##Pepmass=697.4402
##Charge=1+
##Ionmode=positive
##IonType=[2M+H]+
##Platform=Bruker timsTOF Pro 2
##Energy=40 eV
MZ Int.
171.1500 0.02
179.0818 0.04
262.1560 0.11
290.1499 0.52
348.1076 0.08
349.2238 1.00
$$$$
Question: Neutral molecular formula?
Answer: C18H28N4O3
Question: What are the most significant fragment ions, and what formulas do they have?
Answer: 349.2238 C18H29N4O3+; 290.1499 C15H20N3O3+; 262.1560 C14H20N3O2+
Question: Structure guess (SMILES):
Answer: CC1Cc2c(C(=O)N3CC(=O)N(C(C)C)C(C)(C)C3)n[nH]c2C(C)O1
